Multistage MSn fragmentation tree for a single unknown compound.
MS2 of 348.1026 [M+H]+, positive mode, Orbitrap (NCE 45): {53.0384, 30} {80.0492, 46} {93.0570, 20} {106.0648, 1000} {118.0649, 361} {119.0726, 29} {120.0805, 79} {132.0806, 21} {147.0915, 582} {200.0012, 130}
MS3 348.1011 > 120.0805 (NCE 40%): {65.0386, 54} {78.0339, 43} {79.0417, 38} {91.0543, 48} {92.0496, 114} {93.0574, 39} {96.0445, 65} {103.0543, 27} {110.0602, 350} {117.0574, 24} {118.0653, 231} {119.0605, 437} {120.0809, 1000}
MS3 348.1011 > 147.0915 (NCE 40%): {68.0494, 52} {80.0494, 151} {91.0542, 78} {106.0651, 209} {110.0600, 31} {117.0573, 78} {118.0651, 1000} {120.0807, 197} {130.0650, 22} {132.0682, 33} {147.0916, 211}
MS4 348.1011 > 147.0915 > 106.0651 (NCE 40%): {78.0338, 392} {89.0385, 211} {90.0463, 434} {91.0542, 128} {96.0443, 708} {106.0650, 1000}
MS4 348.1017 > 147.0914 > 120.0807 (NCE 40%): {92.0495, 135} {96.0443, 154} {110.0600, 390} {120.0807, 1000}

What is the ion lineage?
C16H18N3O4S+ -(C8H8N2O4S)-> C8H10N+
C16H18N3O4S+ -(C7H7NO4S)-> C9H11N2+ -(C2H3N)-> C7H8N+
C16H18N3O4S+ -(C7H7NO4S)-> C9H11N2+ -(CHN)-> C8H10N+
Formula	C16H17N3O4S
Smiles	Cc1cccc([N+](=O)[O-])c1S(=O)(=O)N1CCC(c2ccccn2)C1
